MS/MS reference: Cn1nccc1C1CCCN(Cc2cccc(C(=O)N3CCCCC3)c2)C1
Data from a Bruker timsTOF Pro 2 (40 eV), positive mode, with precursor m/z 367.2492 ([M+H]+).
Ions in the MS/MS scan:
91.0551 [0.11] C7H7+
119.0499 [1.00] C8H7O+
147.0923 [0.03] C9H11N2+
202.1234 [0.04] C13H16NO+
271.1814 [0.03] C17H23N2O+
282.1613 [0.13] C17H20N3O+
367.2504 [0.10] C22H31N4O+
